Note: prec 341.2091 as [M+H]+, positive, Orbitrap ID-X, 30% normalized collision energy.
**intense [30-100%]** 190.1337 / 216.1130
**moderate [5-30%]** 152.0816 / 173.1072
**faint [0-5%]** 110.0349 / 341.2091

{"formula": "C18H24N6O", "precursor_ion": "C18H25N6O+", "fragments": "216.1130 C12H14N3O+, 190.1337 C11H16N3+, 173.1072 C11H13N2+, 152.0816 C7H10N3O+", "rdbe": "10", "smiles": "CC(C)n1cc(NC(=O)N2Cc3ncccc3N3CCCC3C2)cn1"}
